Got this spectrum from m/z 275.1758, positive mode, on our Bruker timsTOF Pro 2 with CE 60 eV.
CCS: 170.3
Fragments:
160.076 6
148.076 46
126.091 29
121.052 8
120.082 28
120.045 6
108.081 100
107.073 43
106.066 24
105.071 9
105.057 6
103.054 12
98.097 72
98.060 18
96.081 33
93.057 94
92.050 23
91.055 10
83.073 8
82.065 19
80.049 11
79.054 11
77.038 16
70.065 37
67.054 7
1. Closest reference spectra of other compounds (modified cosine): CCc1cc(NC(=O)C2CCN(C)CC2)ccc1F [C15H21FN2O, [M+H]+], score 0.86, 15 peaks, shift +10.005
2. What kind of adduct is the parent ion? [M+H]+
3. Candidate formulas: C16H22N2O2 (+1.4 ppm), C11H23ClN6 (+4.6 ppm), C14H27O3P (-4.6 ppm), C11H22F4N2O (+6.2 ppm), C9H19FN8O (+7.1 ppm); 8 CHNOPSFCl formulas within 10 ppm
4. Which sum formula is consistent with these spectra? C16H22N2O2
5. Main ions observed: 148.076 C9H10NO+, 108.081 C7H10N+, 107.073 C7H9N+, 98.097 C6H12N+, 93.057 C6H7N+
6. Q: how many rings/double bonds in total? 7
7. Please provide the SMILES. CN1CCC(C(=O)Nc2ccc3c(c2)CCCO3)CC1
8. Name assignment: N-(3,4-dihydro-2H-1-benzopyran-6-yl)-1-methylpiperidine-4-carboxamide
